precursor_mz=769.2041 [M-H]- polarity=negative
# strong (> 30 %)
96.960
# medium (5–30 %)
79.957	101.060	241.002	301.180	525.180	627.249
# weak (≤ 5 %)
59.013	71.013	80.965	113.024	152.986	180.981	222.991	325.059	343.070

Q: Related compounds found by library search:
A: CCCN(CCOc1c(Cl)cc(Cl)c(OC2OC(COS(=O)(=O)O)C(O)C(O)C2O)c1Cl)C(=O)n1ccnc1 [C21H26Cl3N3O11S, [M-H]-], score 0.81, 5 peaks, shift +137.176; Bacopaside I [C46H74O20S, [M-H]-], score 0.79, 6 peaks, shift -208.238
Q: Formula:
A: C31H46O18S2
Q: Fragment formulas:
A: 627.249 C30H43O12S-, 301.180 C19H25O3-, 101.060 C5H9O2-, 96.960 HO4S-, 79.957 O3S-
Q: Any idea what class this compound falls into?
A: Prenol lipids / Terpene glycosides
Q: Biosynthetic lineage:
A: Terpenoids; Diterpenoids; Norkaurane diterpenoids
Q: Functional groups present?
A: carboxylic acid, ester, alcohol, sulfate ester
Q: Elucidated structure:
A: O(C1CC(C(=O)O)(C(=O)O)C2CCC34CC(CCC3C2(C)C1)C(=C)C4O)C1OC(CO)C(OS(=O)(=O)O)C(OS(=O)(=O)O)C1OC(=O)CC(C)C
Q: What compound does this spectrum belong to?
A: Carboxyatractyloside
Q: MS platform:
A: Orbitrap ID-X
Q: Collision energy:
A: NCE 60%
